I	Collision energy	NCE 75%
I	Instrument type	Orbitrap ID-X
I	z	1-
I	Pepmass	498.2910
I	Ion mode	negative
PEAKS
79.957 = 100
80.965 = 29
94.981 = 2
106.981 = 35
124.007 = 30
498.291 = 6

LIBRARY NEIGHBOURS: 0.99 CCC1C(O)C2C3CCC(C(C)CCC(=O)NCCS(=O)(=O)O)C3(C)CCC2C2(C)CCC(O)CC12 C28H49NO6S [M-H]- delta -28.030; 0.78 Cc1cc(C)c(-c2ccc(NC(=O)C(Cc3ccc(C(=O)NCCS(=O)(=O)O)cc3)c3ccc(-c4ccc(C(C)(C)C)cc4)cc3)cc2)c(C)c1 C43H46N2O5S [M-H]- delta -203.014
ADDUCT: [M-H]-
CANDIDATE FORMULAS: C23H44ClF2N3O4 (-1.1 ppm), C24H48ClFNO4P (-2.2 ppm), C26H45NO6S (+3.0 ppm), C28H42N3O3P (+3.8 ppm), C21H46ClN5O4S (+4.8 ppm); 52 CHNOPSFCl formulas within 5 ppm
FORMULA: C26H45NO6S
CLASS: Steroids and steroid derivatives / Bile acids, alcohols and derivatives
SMILES: CC(CCC(=O)NCCS(=O)(=O)O)C1CCC2C3C(O)CC4CC(O)CCC4(C)C3CCC12C
REPORTED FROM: Homo sapiens
